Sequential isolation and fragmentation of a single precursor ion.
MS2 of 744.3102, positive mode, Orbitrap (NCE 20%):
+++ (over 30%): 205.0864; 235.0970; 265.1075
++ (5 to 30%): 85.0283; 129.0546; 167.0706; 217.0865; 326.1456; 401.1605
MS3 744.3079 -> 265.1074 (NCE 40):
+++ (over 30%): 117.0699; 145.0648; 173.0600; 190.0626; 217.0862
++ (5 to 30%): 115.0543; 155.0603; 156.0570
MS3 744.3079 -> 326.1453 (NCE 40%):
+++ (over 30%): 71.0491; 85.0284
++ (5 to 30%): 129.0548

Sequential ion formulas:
C34H50NO17+ -(C20H33NO12)-> C14H17O5+
{"adduct": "[M+NH4]+", "formula": "C34H46O17", "smiles": "COc1cc(C2OCC3C(c4cc(OC)c(OC5OC(CO)C(O)C(O)C5OC5OC(C)C(O)C(O)C5O)c(OC)c4)OCC23)cc(OC)c1O"}
